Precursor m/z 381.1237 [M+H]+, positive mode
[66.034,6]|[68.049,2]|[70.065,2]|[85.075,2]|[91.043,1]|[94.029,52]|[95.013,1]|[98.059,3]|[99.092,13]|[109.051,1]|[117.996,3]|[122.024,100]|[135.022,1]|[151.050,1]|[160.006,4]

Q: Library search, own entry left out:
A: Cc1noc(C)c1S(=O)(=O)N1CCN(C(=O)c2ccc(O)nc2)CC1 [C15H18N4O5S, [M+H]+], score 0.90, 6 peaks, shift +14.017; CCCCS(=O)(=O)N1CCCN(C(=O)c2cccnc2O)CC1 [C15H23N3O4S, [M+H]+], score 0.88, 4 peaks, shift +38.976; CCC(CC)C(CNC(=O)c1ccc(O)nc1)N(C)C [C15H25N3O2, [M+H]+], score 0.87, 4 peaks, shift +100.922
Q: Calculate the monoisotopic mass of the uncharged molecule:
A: 380.1154
Q: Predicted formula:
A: C16H20N4O5S
Q: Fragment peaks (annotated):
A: 160.006 C5H6NO3S+; 122.024 C6H4NO2+; 99.092 C5H11N2+; 94.029 C5H4NO+; 66.034 C4H4N+
Q: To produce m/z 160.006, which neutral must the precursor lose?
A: C11H15N3O2
Q: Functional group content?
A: amide, sulfonamide, pyridine
Q: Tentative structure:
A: Cc1noc(C)c1S(=O)(=O)N1CCCN(C(=O)c2ccc(O)nc2)CC1
Q: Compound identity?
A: 5-{4-[(3,5-dimethyl-1,2-oxazol-4-yl)sulfonyl]-1,4-diazepane-1-carbonyl}pyridin-2-ol
Q: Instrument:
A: Bruker timsTOF Pro 2
Q: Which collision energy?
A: 60 eV
Q: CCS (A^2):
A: 188.6
